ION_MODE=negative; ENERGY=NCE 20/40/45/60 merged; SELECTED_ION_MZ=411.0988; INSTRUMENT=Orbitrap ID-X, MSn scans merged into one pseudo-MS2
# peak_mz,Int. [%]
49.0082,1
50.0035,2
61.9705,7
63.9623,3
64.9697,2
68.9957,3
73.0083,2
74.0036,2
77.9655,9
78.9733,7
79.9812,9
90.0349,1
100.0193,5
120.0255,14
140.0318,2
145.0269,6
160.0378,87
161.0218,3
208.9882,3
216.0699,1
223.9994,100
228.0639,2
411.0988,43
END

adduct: [M-H]-
formula: C19H19F3N2O3S
fragments: 223.9994 C7H5F3NO2S-; 79.9812 H2NO2S-; 78.9733 HNO2S-; 77.9655 NO2S-; 61.9705 NOS-
rdbe: 10
smiles: Cc1ccc(N2CC(CNS(=O)(=O)c3cccc(C(F)(F)F)c3)CC2=O)cc1
